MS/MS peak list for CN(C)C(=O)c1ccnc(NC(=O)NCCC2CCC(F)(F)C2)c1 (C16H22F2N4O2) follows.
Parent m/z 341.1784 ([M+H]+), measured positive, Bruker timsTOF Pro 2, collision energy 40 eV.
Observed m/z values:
<peak mz="166.098" i="100"/> <peak mz="192.077" i="41"/> <peak mz="149.072" i="11"/> <peak mz="113.077" i="8"/> <peak mz="148.088" i="5"/> <peak mz="123.056" i="5"/> <peak mz="130.104" i="4"/> <peak mz="131.061" i="4"/>
Collision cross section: 185.1
